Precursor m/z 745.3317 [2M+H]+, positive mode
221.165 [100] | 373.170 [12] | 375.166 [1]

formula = C19H24N4O2S
fragments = 221.165 C13H21N2O+
smiles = n1c(-c2cccs2)noc1C(C)N1CCN(C(=O)CC2C=CCC2)CC1
instrument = Bruker timsTOF Pro 2
collision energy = 40 eV
ccs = 266.4
